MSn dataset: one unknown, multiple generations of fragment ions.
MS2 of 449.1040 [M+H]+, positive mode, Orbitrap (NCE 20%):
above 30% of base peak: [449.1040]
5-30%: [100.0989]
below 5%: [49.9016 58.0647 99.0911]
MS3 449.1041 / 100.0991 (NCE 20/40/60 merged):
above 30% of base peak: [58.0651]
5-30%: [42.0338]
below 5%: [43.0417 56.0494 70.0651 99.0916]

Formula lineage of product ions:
C20H22ClN4O4S+, minus C15H10ClN2O4S gives C5H12N2+
Formula: C20H21ClN4O4S
Smiles: COc1ccc(-c2nnc(-c3cc(S(=O)(=O)N4CCN(C)CC4)ccc3Cl)o2)cc1
Name: 1-{4-CHLORO-3-[5-(4-METHOXYPHENYL)-1,3,4-OXADIAZOL-2-YL]BENZENESULFONYL}-4-METHYLPIPERAZINE
